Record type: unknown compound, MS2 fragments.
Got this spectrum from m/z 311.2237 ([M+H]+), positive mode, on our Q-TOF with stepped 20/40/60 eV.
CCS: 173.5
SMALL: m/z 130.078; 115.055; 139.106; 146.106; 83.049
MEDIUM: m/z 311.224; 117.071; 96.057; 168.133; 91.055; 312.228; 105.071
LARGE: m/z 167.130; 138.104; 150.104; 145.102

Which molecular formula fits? C19H26N4. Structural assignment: c1ccc2c(c1)CCCCC2NCc1nnc2n1CCCCC2. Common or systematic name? N-({5H,6H,7H,8H,9H-[1,2,4]triazolo[4,3-a]azepin-3-yl}methyl)-6,7,8,9-tetrahydro-5H-benzo[7]annulen-5-amine.
